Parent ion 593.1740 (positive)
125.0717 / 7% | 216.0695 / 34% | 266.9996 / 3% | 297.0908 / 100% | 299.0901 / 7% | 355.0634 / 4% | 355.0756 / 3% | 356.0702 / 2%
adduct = [2M+H]+
neutral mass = 296.0831
formula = C13H16N2O4S
fragments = 216.0695 C9H14NO3S+; 125.0717 C6H9N2O+
smiles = C#CCNC(=O)NCCOc1ccc(S(C)(=O)=O)cc1
instrument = Bruker timsTOF Pro 2
collision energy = stepped 20/40/60 eV
ccs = 219.7
